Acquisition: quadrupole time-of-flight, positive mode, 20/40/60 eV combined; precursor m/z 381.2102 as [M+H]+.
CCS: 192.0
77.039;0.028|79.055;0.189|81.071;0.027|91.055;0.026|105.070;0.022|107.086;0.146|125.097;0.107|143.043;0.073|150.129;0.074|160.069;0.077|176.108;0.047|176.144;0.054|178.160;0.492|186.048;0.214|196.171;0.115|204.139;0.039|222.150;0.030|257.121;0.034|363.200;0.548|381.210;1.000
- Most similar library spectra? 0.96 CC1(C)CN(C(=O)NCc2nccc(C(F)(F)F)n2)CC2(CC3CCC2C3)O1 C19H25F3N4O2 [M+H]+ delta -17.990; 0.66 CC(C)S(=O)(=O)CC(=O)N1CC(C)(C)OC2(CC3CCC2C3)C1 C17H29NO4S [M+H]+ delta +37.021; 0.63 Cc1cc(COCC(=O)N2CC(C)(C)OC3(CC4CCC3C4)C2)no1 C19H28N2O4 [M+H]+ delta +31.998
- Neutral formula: C19H26F2N4O2
- Functional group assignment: urea; morpholine; pyrimidine
- Any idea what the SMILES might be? C12(CC3CCC1C3)CN(C(=O)NCc1nccc(C(F)F)n1)CC(C)(C)O2
